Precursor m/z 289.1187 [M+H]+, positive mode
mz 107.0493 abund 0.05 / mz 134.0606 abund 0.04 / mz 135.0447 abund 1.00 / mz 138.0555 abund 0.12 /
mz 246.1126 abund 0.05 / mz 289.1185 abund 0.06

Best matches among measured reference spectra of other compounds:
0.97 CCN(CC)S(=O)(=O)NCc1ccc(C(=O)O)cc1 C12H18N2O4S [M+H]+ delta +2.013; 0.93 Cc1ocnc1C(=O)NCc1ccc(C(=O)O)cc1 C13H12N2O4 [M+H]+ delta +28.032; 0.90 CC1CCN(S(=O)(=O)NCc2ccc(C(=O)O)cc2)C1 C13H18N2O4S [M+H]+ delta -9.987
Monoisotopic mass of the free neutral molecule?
288.1110
Proposed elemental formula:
C15H16N2O4
Which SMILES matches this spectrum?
c1(C(=O)O)ccc(CNC(=O)c2ncoc2C(C)C)cc1
Compound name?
4-({[5-(propan-2-yl)-1,3-oxazol-4-yl]formamido}methyl)benzoic acid
MS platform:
Bruker timsTOF Pro 2
CE:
20 eV
Collision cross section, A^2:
168.9
